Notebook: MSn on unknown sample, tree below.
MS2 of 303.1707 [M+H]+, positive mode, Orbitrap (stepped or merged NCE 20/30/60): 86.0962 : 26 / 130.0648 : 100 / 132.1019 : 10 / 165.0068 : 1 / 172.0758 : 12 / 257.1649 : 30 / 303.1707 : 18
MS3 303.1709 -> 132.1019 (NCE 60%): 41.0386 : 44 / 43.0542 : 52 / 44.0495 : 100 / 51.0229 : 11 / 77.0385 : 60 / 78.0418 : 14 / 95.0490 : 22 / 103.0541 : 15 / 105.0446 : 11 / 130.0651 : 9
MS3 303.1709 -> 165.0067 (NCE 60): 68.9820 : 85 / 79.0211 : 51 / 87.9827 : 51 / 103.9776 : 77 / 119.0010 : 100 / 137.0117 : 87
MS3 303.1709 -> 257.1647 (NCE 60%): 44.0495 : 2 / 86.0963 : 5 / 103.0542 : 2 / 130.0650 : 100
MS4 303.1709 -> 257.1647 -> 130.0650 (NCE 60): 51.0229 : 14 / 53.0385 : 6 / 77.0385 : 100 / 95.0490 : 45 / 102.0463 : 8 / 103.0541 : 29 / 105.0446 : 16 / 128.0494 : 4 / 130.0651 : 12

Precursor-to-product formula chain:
C17H23N2O3+ -(C11H9NO)-> C6H14NO2+
C17H23N2O3+ -(CH2O2)-> C16H21N2O+ -(C7H13NO)-> C9H8N+
formula	C17H22N2O3
smiles	CC(C)CC(NC(=O)CCn1ccc2ccccc21)C(=O)O
